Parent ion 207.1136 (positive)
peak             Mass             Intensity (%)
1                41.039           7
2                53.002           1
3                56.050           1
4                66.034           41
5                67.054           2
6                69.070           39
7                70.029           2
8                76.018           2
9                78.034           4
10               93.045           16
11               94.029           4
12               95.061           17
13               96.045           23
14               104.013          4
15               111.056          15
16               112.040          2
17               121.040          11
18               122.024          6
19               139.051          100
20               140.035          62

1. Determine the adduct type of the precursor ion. [M+H]+
2. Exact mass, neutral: 206.1055
3. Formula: C11H14N2O2
4. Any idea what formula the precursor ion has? C11H15N2O2+
5. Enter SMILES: O=C(O)c1ccnc(NC2CCCC2)c1
6. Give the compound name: 2-(CYCLOPENTYLAMINO)ISONICOTINIC ACID
7. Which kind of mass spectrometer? Orbitrap ID-X
8. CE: NCE 60%
